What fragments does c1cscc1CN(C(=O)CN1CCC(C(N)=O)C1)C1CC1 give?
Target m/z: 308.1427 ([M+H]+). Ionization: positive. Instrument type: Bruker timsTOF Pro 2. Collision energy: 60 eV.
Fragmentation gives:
67.042:2 68.050:6 69.034:7 70.065:46 80.050:6 82.065:28 97.011:61 98.061:100 99.007:3 109.076:2 110.061:3 127.087:51
